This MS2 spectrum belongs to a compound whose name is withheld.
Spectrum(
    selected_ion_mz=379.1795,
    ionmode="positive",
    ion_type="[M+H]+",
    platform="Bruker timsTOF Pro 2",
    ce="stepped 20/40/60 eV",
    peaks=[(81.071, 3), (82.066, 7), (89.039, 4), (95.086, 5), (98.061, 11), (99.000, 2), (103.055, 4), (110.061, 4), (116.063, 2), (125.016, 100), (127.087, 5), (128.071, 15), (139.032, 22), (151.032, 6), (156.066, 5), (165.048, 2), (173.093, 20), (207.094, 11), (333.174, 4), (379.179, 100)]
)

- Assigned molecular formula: C20H27ClN2O3
- Detected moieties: carboxylic acid; amide; secondary amine; benzene ring; piperidine; aryl chloride
- Propose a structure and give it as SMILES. O=C(NC(c1cccc(Cl)c1)C1CCCCC1)C1CCC(C(=O)O)NC1
- Compound: 5-{[(3-chlorophenyl)(cyclohexyl)methyl]carbamoyl}piperidine-2-carboxylic acid
